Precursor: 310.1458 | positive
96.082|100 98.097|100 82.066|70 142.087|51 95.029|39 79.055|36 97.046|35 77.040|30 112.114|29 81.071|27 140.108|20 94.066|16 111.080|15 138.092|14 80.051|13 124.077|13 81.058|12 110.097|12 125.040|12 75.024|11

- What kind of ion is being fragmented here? [M+H]+
- Formulas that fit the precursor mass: C16H20FNO4 (+2.9 ppm), C12H25ClN3O2P (+4.0 ppm), C9H17F2N7O3 (+7.9 ppm), C13H24FNO4S (-8.0 ppm); 29 CHNOPSFCl formulas within 10 ppm
- Best-fit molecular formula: C16H20FNO4
- Main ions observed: 142.087 C7H12NO2+; 112.114 C7H14N+; 98.097 C6H12N+; 97.046 C6H6F+; 96.082 C6H10N+; 95.029 C6H4F+; 82.066 C5H8N+; 81.071 C6H9+
- Which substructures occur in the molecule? carboxylic acid, amide, benzene ring, aryl fluoride
- Proposed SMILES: O=C(O)CC1CCCN(C(=O)COc2ccccc2F)CC1
- Instrument: Bruker timsTOF Pro 2
- CE: 60 eV
